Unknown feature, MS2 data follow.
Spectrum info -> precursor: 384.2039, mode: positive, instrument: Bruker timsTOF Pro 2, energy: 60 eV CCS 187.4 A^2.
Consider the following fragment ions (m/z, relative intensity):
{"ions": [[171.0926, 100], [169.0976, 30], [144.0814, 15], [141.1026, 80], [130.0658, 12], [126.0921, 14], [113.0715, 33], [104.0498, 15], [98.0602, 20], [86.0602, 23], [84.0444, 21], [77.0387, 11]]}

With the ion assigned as [M+H]+, the free molecule has mass 384.2039 - 1.0073 = 383.1966.
10 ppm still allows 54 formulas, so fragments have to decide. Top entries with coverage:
C17H26FN5O4 -0.7 ppm, 100%
C18H30N3O4P -2.0 ppm, 100%
C20H25N5O3 +2.3 ppm, 100%
Fragment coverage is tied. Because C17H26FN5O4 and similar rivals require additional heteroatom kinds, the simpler C20H25N5O3 is chosen (+2.3 ppm; RDBE 11).
How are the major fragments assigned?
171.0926 C11H11N2+, loss of C9H15N3O3
169.0976 C8H13N2O2+, loss of C12H13N3O
141.1026 C7H13N2O+, loss of C13H13N3O2
113.0715 C5H9N2O+, loss of C15H17N3O2
86.0602 C4H8NO+, loss of C16H18N4O2
Substructure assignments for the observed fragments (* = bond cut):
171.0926 *CCc1cnn(-c2ccccc2)c1
169.0976 *CCCN1C(=O)NC(C)(C)C1=O
Formula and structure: C20H25N5O3; CC1(C)NC(=O)N(CCCC(=O)NCCc2cnn(-c3ccccc3)c2)C1=O
